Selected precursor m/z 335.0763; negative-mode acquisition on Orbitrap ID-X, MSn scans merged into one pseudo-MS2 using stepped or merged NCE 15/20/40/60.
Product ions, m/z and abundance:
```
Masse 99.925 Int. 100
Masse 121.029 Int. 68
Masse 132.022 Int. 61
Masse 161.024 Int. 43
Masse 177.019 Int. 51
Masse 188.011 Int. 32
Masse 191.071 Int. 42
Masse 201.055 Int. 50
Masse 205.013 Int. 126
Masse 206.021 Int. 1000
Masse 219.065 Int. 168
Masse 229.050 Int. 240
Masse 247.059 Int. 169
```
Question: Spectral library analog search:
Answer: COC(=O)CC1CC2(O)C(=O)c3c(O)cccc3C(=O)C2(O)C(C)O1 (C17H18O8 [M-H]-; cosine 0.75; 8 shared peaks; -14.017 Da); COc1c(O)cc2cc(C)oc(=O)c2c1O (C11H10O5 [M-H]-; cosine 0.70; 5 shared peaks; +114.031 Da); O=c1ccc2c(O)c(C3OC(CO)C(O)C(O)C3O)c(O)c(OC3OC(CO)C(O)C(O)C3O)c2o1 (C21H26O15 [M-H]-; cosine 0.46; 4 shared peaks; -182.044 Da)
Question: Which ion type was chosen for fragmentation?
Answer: [M-H]-
Question: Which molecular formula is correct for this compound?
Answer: C16H16O8
Question: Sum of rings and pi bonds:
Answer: 9
Question: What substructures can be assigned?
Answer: carboxylic acid; ketone; phenol; alcohol; benzene ring
Question: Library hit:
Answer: Nanaomycin F
Question: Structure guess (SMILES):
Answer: CC1OC(CC(=O)O)CC2(O)C(=O)c3cccc(O)c3C(=O)C12O
